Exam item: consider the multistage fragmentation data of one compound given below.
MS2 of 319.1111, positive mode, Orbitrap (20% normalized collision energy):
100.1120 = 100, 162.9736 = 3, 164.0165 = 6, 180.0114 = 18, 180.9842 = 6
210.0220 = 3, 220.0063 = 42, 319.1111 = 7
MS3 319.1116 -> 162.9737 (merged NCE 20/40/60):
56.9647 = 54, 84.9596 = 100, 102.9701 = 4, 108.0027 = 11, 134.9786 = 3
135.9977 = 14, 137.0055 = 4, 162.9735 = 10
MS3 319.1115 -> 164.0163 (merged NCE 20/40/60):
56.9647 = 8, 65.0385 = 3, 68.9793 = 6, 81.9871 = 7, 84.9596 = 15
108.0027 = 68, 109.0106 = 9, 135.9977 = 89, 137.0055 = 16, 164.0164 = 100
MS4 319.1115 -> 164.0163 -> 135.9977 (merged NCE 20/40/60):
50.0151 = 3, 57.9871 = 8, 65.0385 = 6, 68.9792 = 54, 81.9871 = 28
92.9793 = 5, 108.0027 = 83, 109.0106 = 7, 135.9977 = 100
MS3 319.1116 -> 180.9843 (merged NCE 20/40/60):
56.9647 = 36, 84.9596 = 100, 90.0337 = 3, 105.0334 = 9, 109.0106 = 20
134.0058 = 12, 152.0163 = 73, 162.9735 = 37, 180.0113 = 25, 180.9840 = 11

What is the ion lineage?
C16H19N2O3S+ -(C8H13NO2)-> C8H6NOS+ -(CH2N)-> C7H4OS+
Adduct: [M+H]+
Formula: C16H18N2O3S
Smiles: CC1CCCCN1C(=O)Cn1c(=O)sc2ccccc2c1=O
